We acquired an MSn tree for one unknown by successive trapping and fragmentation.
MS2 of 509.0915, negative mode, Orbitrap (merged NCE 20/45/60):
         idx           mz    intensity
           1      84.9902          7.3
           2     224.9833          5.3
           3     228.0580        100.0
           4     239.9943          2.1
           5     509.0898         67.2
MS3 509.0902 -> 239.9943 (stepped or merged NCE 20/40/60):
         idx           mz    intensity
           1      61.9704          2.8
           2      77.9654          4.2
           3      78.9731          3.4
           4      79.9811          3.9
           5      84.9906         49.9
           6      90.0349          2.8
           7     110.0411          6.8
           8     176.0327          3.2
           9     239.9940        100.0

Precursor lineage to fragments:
C24H21ClF3N2O3S- -(C17H16ClN)-> C7H5F3NO3S-
- Precursor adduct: [M-H]-
- Which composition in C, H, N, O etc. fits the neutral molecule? C24H22ClF3N2O3S
- Identified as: RTC-5
- Please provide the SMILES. O=S(=O)(NCCCN1c2ccccc2CCc2ccc(Cl)cc21)c1ccc(OC(F)(F)F)cc1
